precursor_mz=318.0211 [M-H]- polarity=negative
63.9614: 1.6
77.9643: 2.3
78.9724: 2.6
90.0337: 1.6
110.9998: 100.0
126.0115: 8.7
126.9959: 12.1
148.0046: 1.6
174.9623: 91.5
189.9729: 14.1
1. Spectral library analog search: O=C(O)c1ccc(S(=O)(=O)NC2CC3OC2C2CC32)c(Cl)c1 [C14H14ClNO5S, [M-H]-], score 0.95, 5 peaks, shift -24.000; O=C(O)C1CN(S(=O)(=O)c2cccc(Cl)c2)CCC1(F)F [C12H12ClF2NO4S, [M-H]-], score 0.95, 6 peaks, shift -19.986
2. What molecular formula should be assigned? C12H14ClNO5S
3. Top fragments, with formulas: 189.9729 C6H5ClNO2S-; 174.9623 C6H4ClO2S-; 110.9998 C6H4Cl-
4. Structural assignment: COC1(C(=O)O)CCN(S(=O)(=O)c2cccc(Cl)c2)C1
5. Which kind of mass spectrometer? Bruker timsTOF Pro 2
6. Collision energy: 60 eV
7. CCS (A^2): 176.0
